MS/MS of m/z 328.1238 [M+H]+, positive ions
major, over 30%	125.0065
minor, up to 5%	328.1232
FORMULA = C16H17N5OS
FRAGMENTS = 125.0065 C6H5OS+
GROUPS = amide; benzene ring; thiophene
SMILES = Cc1ccsc1C(=O)Nc1ccccc1-c1nnnn1C(C)C
INSTRUMENT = Bruker timsTOF Pro 2
COLLISION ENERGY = 20 eV
CCS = 174.7
